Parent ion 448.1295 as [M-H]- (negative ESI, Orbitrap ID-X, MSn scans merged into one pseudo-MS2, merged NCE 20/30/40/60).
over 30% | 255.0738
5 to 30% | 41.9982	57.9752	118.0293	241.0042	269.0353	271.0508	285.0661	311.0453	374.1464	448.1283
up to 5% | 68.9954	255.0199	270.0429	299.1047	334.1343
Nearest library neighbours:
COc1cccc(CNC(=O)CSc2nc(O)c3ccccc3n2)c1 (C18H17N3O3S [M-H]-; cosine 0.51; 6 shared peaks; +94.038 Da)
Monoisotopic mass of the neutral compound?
449.1385
Chemical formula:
C22H22F3N3O2S
Major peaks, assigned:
241.0042 C10H4F3N2S-, 118.0293 C7H4NO-, 68.9954 CF3-, 57.9752 CNS-, 41.9982 CNO-
Diagnostic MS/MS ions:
41.9982 = cyanate
What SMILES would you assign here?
COc1ccc(CNC(=O)CSc2nc3c(c(C(F)(F)F)c2C#N)CCCCC3)cc1
